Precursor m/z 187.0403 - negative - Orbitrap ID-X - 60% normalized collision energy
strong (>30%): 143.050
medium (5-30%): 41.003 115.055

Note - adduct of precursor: [M-H]-
So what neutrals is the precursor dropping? CO2 (carbon dioxide) to 143.050
Molecular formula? C11H8O3
Write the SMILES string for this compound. O=C(O)c1ccc2ccccc2c1O
What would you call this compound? 1-Hydroxy-2-naphthoic acid
